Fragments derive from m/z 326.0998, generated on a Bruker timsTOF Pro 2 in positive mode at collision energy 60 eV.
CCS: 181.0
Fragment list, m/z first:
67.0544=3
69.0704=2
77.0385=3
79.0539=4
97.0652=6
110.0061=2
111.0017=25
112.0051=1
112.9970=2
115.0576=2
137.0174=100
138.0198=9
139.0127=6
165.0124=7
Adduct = [M+H]+
Formula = C14H19N3O2S2
Smiles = CSC1(CNC(=O)Cc2cn3ccsc3n2)CCOCC1
